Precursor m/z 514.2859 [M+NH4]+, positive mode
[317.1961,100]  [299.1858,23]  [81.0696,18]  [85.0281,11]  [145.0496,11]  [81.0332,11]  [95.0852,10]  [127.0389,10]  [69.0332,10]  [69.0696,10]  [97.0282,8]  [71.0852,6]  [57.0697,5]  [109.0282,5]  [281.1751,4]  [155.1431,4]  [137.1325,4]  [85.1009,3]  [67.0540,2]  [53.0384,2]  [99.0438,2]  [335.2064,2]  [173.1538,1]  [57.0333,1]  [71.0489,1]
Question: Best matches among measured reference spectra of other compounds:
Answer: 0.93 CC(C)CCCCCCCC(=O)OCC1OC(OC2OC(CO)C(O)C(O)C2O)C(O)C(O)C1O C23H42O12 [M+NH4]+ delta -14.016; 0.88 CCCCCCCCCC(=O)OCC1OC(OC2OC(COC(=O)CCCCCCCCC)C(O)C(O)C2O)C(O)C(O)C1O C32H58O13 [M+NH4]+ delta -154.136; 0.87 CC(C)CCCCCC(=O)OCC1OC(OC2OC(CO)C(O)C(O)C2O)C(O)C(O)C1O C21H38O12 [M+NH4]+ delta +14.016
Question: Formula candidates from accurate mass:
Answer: C22H40O12 (+0.2 ppm), C20H42ClN6O2PS (+0.9 ppm), C22H42FN2O5PS (-3.1 ppm), C29H34F2N2O3 (-3.4 ppm), C20H30F6N8 (+4.7 ppm); 105 CHNOPSFCl formulas within 5 ppm
Question: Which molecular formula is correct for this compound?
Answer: C22H40O12
Question: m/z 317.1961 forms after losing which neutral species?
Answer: C6H15NO6
Question: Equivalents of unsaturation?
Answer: 3
Question: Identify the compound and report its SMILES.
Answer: OCC1OC(OC2OC(COC(=O)CCCCCCC(C)C)C(O)C(O)C2O)C(O)C(O)C1O
Question: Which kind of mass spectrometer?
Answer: Orbitrap ID-X
Question: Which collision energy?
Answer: stepped or merged NCE 15/20/60
